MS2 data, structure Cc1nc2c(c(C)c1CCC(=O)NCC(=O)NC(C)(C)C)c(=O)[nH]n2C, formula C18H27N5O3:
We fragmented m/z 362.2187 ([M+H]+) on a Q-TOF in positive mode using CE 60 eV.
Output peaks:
190.0980 100
161.0829 11
175.0744 9
133.0894 7
217.0852 5
232.1088 4
121.0780 4
118.0654 4
204.1137 3
189.0898 3
132.0813 3
120.0811 2
119.0704 2
